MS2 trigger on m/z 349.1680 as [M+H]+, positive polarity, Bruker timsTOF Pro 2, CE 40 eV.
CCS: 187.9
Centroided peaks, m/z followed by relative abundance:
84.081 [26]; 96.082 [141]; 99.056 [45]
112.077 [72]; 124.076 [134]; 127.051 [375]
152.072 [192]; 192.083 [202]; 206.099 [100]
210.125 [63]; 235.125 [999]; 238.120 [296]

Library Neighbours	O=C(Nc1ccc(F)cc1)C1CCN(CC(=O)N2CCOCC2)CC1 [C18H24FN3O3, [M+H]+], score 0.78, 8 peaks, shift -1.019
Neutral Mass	348.1598
Candidate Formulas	C17H21FN4O3 (+2.7 ppm), C12H27F2N2O5P (-5.3 ppm), C16H29ClN2O2S (-8.9 ppm); 58 CHNOPSFCl formulas within 10 ppm
Formula	C17H21FN4O3
Fragments	238.120 C11H16N3O3+, 235.125 C13H16FN2O+, 206.099 C12H13FNO+, 192.083 C11H11FNO+, 96.082 C6H10N+
Smiles	O=C(Nc1ccc(F)cc1)C1CCN(CC(=O)N2CCNC2=O)CC1
